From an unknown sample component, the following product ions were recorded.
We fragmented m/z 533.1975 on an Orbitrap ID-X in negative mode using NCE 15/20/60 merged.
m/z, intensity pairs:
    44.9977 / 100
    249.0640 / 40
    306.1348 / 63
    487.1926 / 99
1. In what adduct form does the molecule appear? [M+HCOO]-
2. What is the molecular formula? C26H28N6O2S
3. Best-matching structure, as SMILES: C(CC)COc1ccc(-c2cc3c4nnc(CCC(=O)NCCc5cccs5)n4ccn3n2)cc1
4. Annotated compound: 3-[9-(4-butoxyphenyl)pyrazolo[1,5-a][1,2,4]triazolo[3,4-c]pyrazin-3-yl]-N-[2-(2-thienyl)ethyl]propanamide
